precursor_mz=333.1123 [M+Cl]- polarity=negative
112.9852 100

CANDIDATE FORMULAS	C16H18N4O2 (-0.3 ppm), C16H26OS2 (+1.3 ppm), C8H22N6O4S (+1.9 ppm), C11H21F3N4S (-3.4 ppm), C10H24Cl2N6 (-3.5 ppm); 16 CHNOPSFCl formulas within 5 ppm
FORMULA	C16H18N4O2
PRECURSOR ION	C16H18ClN4O2-
RDBE	10
INSTRUMENT	Orbitrap ID-X
COLLISION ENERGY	NCE 20
